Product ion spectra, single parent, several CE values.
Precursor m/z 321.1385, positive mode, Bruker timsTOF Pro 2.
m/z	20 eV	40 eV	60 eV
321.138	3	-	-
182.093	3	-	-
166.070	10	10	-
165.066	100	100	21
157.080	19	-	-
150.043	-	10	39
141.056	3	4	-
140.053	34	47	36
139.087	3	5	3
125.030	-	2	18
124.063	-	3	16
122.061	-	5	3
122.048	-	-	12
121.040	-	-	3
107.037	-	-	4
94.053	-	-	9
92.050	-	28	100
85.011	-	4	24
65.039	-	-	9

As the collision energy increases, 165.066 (C8H9N2O2+) gives way to 92.050 (C6H6N+) as the dominant ion.
1. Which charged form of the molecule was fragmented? [M+H]+
2. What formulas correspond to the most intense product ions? 165.066 C8H9N2O2+; 157.080 C7H13N2S+; 150.043 C7H6N2O2+; 140.053 C7H10NS+; 125.030 C6H7NS+; 124.063 C6H8N2O+; 122.048 C6H6N2O+; 92.050 C6H6N+
3. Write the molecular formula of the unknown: C15H20N4O2S
4. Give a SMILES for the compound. C(=O)(Nc1nc(C)ccc1OC)NC(C)c1csc(CC)n1
